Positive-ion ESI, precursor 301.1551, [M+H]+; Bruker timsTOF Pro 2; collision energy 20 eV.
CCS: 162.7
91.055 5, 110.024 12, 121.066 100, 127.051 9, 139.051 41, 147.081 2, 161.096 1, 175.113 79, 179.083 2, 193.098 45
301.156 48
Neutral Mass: 300.1474
Candidate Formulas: C8H22FN6O3P (+1.1 ppm), C17H20N2O3 (+1.4 ppm), C17H20F4 (-7.6 ppm); 33 CHNOPSFCl formulas within 10 ppm
Formula: C17H20N2O3
Fragments: 193.098 C10H13N2O2+, 175.113 C12H15O+, 139.051 C6H7N2O2+, 121.066 C8H9O+, 110.024 C5H4NO2+
Smiles: COc1ccccc1CC1CCCN1C(=O)c1cc(C)no1
Name: 5-{2-[(2-methoxyphenyl)methyl]pyrrolidine-1-carbonyl}-3-methyl-1,2-oxazole
